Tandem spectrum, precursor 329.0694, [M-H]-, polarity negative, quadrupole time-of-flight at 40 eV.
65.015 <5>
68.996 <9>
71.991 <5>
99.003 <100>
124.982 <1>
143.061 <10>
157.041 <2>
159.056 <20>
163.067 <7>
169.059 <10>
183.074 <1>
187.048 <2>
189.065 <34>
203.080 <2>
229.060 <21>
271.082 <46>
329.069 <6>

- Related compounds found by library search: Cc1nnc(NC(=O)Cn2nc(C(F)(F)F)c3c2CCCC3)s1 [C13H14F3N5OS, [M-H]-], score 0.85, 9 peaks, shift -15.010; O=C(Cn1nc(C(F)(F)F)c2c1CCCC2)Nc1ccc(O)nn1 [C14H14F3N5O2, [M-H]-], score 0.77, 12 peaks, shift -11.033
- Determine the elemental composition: C13H13F3N4OS
- Annotated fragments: 229.060 C10H8F3N2O-, 189.065 C8H8F3N2-, 169.059 C8H7F2N2-, 159.056 C9H7N2O-, 99.003 C3H3N2S-
- Enter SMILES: O=C(Cn1nc(C(F)(F)F)c2c1CCCC2)Nc1nccs1
